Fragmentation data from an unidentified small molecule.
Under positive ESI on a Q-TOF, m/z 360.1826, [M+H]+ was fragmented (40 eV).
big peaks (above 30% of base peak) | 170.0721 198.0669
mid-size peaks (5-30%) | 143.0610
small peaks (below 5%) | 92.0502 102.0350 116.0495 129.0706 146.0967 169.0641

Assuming [M+H]+, what neutral mass results? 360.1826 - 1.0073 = 359.1753 Da.
Within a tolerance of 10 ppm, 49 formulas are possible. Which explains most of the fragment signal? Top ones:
C18H22FN5O2 -1.2 ppm, 100%
C21H21N5O +2.0 ppm, 100%
C19H26N3O2P -2.6 ppm, 100%
C20H26ClN3O -3.1 ppm, 100%
Tied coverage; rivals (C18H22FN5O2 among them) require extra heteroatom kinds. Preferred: C21H21N5O, +2.0 ppm, RDBE 14.
Peak-by-peak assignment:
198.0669 C11H8N3O+, loss of C10H14N2
170.0721 C10H8N3+, loss of C11H14N2O
143.0610 C9H7N2+, loss of C12H15N3O
These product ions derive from NC1CN(C(=O)c2cccc(Nc3cnccn3)c2)CC1c1ccccc1, molecular formula C21H21N5O.
